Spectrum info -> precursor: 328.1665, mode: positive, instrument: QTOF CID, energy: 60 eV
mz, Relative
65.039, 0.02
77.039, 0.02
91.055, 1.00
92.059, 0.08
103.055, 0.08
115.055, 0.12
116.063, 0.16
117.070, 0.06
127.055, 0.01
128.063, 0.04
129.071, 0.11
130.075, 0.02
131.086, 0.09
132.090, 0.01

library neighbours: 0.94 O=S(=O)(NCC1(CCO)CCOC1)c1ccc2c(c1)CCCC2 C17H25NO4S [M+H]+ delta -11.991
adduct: [M+H]+
formula: C18H21N3O3
diagnostic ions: 91.055 = benzyl/tropylium
smiles: n1nc(C)oc1C1CN(C(=O)C2(Cc3ccccc3)CC2)CCO1
